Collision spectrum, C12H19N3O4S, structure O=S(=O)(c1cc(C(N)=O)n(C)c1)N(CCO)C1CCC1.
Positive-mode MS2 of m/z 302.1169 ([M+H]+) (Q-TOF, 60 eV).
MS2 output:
strong (>30%): 139.0514
medium (5-30%): 152.0142 139.0469 118.0649 94.0658 [C6H8N+] 82.0651 [C5H8N+] 78.0345 [C5H4N+] 70.0296 [C3H4NO+]
Collision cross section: 166.1
